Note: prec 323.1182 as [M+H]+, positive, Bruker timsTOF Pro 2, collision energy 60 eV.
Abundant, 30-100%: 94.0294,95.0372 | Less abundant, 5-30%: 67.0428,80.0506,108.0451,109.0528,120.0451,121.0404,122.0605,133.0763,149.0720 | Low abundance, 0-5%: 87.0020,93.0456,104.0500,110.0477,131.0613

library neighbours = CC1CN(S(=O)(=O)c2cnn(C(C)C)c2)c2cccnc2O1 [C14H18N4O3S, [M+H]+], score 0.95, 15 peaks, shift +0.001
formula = C14H18N4O3S
fragments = 149.0720 C8H9N2O+, 122.0605 C7H8NO+, 121.0404 C6H5N2O+, 120.0451 C7H6NO+, 108.0451 C6H6NO+, 94.0294 C5H4NO+, 80.0506 C5H6N+, 67.0428 C4H5N+
smiles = c1nc(S(=O)(=O)N2CC(C)Oc3ncccc32)cn1C(C)C
